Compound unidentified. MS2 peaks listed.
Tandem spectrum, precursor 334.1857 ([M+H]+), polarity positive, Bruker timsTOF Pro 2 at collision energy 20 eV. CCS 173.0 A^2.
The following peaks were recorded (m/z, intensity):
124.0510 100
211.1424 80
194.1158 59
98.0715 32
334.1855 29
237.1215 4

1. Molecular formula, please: C14H22F3N5O
2. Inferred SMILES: Cn1ccc(NC(=O)NCCC2CCN(CC(F)(F)F)CC2)n1
3. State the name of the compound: 3-(1-methyl-1H-pyrazol-3-yl)-1-{2-[1-(2,2,2-trifluoroethyl)piperidin-4-yl]ethyl}urea
